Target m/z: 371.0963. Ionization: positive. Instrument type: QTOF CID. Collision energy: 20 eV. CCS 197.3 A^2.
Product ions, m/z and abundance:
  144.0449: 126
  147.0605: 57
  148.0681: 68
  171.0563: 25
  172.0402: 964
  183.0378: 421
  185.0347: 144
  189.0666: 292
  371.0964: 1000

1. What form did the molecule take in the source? [M+H]+
2. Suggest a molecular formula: C20H16ClFN2O2
3. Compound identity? 1-oxo-N-[(1r,3r)-3-(3-chloro-4-fluorophenyl)cyclobutyl]-1,2-dihydroisoquinoline-3-carboxamide
4. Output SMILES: O=C(NC1CC(c2ccc(F)c(Cl)c2)C1)c1cc2ccccc2c(=O)[nH]1
